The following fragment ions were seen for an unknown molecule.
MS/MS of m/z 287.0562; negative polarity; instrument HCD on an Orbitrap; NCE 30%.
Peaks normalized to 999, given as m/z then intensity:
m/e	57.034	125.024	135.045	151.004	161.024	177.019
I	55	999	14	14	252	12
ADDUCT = [M-H]-
FORMULA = C15H12O6
SMILES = O=C1CC(c2c(O)cccc2O)Oc2cc(O)cc(O)c21
NAME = 4H-1-Benzopyran-4-one, 2-(2,6-dihydroxyphenyl)-2,3-dihydro-5,7-dihydroxy-, (2S)-
MAIN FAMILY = Lamiaceae
